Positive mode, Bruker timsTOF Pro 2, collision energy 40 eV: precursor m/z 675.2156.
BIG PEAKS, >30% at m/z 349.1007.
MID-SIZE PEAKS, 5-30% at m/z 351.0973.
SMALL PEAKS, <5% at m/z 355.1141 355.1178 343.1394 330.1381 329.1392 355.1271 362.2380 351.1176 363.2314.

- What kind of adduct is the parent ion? [2M+Na]+
- Proposed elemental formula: C15H22N2O2S2
